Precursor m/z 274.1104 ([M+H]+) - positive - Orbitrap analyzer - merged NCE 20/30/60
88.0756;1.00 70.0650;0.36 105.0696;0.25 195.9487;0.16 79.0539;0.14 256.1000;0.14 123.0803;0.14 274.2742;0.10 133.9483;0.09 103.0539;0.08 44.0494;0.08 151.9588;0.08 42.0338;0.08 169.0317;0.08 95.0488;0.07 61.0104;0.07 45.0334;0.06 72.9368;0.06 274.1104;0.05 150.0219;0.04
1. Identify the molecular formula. C12H19NO4S
2. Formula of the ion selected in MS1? C12H20NO4S+
3. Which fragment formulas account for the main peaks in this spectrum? 256.1000 C12H18NO3S+, 105.0696 C8H9+, 103.0539 C8H7+, 88.0756 C4H10NO+, 70.0650 C4H8N+
4. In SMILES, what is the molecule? OCCN(CCO)S(=O)(=O)c1ccc(C)cc1C
